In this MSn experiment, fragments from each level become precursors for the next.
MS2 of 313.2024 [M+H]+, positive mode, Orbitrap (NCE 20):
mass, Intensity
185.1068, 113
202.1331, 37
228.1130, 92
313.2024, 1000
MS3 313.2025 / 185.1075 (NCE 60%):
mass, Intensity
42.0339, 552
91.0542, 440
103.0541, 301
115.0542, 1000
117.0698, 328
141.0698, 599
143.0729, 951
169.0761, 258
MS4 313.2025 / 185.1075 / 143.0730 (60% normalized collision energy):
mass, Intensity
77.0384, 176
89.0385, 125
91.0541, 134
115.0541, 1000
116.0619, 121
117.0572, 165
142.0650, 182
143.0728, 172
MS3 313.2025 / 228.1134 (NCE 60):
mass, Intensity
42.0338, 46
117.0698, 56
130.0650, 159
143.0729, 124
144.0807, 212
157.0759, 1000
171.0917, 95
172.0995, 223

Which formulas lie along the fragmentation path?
C18H25N4O+, minus C6H12N2O gives C12H13N2+, minus C2H4N gives C10H9N+
C18H25N4O+, minus C5H11N gives C13H14N3O+
Q: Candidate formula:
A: C18H24N4O
Q: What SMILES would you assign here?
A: Cn1nccc1-c1ccc(CCNC(=O)NC2CCCC2)cc1
Q: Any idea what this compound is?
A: 3-cyclopentyl-1-{2-[4-(1-methyl-1H-pyrazol-5-yl)phenyl]ethyl}urea
